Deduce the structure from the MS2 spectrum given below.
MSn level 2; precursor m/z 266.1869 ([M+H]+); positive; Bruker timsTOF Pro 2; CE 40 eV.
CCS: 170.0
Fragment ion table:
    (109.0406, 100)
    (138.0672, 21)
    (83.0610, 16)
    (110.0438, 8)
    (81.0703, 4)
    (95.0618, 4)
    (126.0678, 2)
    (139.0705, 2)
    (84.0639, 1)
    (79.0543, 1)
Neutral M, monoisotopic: 265.1790
Any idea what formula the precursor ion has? C14H24N3O2+
Product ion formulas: 138.0672 C6H8N3O+, 109.0406 C5H5N2O+, 83.0610 C4H7N2+
What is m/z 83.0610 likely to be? C4H7N2+
Neutral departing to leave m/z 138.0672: C8H16O
MolecularFormula: C14H23N3O2
RDBE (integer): 5
What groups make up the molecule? amide; pyrazole
SMILES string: Cn1nccc1C(=O)NCC1CCOC1C(C)(C)C
